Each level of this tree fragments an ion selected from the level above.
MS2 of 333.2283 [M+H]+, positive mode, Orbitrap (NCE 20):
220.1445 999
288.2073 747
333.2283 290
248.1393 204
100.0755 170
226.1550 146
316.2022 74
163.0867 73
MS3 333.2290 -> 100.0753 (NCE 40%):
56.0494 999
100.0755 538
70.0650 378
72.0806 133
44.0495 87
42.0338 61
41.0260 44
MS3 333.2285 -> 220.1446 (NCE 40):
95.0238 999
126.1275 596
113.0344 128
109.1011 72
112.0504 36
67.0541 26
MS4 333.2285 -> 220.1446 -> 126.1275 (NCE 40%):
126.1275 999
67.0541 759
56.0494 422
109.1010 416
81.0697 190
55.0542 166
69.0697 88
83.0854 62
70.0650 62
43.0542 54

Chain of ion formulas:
C18H29N4O2+ -(C13H19N3O)-> C5H10NO+
C18H29N4O2+ -(C6H11NO)-> C12H18N3O+ -(C4H2N2O)-> C8H16N+
formula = C18H28N4O2
smiles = C1CC(NC(=O)c2ccnn2C2CCCC2)(C(N)=O)CCC1(C)C
